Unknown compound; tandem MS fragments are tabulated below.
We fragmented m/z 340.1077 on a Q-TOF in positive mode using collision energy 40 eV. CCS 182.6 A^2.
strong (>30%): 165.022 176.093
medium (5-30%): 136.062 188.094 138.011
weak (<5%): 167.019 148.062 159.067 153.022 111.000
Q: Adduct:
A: [M+H]+
Q: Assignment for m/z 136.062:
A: C5H6N5+
Q: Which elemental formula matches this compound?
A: C16H14ClN7
Q: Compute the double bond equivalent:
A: 13
Q: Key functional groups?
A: aniline nitrogen; benzene ring; imidazole; pyrimidine; aryl chloride
Q: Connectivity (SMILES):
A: c1nc(NCc2nc3cc(Cl)ccc3[nH]2)c2ncn(C3CC3)c2n1
